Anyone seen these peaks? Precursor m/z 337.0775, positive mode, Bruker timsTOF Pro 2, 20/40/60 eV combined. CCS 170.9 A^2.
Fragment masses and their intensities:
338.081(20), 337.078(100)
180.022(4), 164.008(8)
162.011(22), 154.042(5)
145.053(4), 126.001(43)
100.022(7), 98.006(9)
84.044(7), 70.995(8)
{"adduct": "[M+H]+", "neutral_mass": "336.0699", "formula": "C16H17ClN2O2S", "fragments": "180.022 C9H7ClNO+, 162.011 C9H5ClN+, 154.042 C8H9ClN+, 126.001 C5H4NOS+, 100.022 C4H6NS+, 98.006 C4H4NS+, 84.044 C4H6NO+", "smiles": "Cc1ncsc1C(=O)N1CC(c2cccc(Cl)c2)OCC1C"}
